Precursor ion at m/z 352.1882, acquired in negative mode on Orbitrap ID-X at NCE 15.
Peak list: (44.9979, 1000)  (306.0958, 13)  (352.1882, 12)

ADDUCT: [M+HCOO]-
CANDIDATE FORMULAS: C9H25N9OS (-0.9 ppm), C16H25N3O3 (+1.3 ppm), C14H30NO4P (-4.1 ppm), C10H26N7O2P (+4.7 ppm); 8 CHNOPSFCl formulas within 5 ppm
FORMULA: C16H25N3O3
PRECURSOR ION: C17H26N3O5-
SMILES: CCc1nc(CNC(=O)NC2CCOC23CCCCC3)co1
